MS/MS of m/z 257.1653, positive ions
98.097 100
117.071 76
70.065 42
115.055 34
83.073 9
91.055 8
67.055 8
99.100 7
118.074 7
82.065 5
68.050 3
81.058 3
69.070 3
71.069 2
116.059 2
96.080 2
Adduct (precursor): [M+H-H2O]+. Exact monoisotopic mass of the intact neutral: 274.1681. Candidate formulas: C9H22N8S (-0.8 ppm), C16H22N2O2 (+1.7 ppm), C14H27O3P (-4.4 ppm), C11H23ClN6 (+4.8 ppm); 8 CHNOPSFCl formulas within 10 ppm. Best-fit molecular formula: C16H22N2O2. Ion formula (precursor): C16H21N2O+. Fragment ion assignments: 117.071 C9H9+, 115.055 C9H7+, 98.097 C6H12N+, 91.055 C7H7+, 83.073 C5H9N+, 82.065 C5H8N+, 70.065 C4H8N+, 67.055 C5H7+. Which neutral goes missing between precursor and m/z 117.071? C7H12N2O. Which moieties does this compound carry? alcohol; urea; benzene ring. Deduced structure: CN(CC1(O)CCC1)C(=O)NC1Cc2ccccc2C1. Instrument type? Bruker timsTOF Pro 2. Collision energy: 40 eV. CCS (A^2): 163.8.
